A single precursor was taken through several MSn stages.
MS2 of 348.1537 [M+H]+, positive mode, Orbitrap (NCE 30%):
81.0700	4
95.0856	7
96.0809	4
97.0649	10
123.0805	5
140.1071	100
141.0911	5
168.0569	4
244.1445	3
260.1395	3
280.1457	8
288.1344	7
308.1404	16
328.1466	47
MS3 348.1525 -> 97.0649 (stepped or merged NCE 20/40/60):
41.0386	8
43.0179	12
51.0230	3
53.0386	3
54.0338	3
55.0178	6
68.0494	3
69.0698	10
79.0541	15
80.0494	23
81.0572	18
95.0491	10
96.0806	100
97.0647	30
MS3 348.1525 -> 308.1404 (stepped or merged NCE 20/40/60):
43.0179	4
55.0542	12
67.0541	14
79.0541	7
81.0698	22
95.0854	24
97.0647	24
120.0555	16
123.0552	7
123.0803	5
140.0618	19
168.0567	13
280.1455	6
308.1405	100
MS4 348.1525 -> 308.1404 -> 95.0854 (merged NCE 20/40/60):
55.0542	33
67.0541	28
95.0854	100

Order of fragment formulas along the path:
C15H21F3N3O3+ -(C9H12F3N3O2)-> C6H9O+
C15H21F3N3O3+ -(F2H2)-> C15H19FN3O3+ -(C8H8FN3O3)-> C7H11+
Formula	C15H20F3N3O3
Smiles	C(C(=O)N1CCCC(CCC(=O)O)C1)c1cn(C)nc1C(F)(F)F
